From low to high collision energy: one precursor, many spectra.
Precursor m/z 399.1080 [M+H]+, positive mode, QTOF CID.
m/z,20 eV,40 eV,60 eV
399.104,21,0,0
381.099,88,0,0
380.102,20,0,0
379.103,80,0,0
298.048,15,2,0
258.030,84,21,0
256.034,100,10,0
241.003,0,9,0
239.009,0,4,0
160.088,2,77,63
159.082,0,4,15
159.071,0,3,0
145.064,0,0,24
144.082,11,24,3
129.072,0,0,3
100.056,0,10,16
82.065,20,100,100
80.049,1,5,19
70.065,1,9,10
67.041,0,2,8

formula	C18H24BrFN2O2
smiles	COc1ccc(Br)cc1C1CCCN1C(=O)CC1CCNCC1F
name	1-[2-(5-bromo-2-methoxyphenyl)pyrrolidin-1-yl]-2-(3-fluoropiperidin-4-yl)ethan-1-one
